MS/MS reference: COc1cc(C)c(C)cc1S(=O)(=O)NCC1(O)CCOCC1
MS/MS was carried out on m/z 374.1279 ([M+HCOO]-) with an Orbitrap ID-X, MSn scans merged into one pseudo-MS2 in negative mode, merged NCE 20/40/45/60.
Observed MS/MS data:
Product m/z	Int.	ion
214.0543	100	C9H12NO3S-
328.1223	37	C15H22NO5S-
135.0690	28
78.9733	19	HNO2S-
77.9655	15	NO2S-
79.9811	8	H2NO2S-
61.9705	6	NOS-
63.9623	4	O2S-
182.0281	2	C8H8NO2S-
199.0431	2	C9H11O3S-
